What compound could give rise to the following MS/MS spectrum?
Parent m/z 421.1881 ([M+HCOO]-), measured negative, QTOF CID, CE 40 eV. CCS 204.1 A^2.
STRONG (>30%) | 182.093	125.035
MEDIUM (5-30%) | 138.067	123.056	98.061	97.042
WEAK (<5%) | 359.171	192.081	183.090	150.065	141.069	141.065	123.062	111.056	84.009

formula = C19H25FN4O3
smiles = Cc1noc(C2CN(C(=O)NC(C)Cc3ccc(F)cc3C)CC(C)O2)n1
